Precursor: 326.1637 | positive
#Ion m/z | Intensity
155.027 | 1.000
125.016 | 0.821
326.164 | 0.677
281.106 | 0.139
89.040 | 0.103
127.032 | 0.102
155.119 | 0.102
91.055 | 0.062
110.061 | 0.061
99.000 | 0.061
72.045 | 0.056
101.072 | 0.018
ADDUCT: [M+H]+
FORMULA: C16H24ClN3O2
DIAGNOSTIC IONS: 125.016 = chlorobenzyl; 91.055 = benzyl/tropylium
SMILES: COc1cccc(Cl)c1CNC1CCN(C(=O)N(C)C)CC1
INSTRUMENT: Bruker timsTOF Pro 2
COLLISION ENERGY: 20/40/60 eV combined
CCS: 172.5
